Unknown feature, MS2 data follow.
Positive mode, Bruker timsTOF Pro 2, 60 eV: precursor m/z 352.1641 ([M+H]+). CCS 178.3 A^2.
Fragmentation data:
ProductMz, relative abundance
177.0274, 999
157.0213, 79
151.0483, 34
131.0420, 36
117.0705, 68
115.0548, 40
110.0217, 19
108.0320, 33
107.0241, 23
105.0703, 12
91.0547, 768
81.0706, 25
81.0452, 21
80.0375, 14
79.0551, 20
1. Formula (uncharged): C18H20F3N3O
2. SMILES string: O=C(NCC1(c2ccccc2)CCCC1)c1cnn(CC(F)(F)F)c1
